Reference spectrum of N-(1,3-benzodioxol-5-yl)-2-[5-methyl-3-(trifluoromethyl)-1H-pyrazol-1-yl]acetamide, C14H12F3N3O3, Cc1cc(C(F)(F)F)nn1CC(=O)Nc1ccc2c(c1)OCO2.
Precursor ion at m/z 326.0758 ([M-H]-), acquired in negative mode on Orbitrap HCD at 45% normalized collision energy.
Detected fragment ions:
189.0283/15 C7H4F3N2O-
163.0489/19 C6H6F3N2-
161.0333/3 C6H4F3N2-
149.0332/44 C5H4F3N2-
143.0426/100 C6H5F2N2-
136.0404/4 C7H6NO2-
134.0247/20 C7H4NO2-
132.0091/5 C7H2NO2-
123.0364/10 C6H4FN2-
119.0250/5 C6H3N2O-
68.9955/13 CF3-
41.9983/3 CNO-
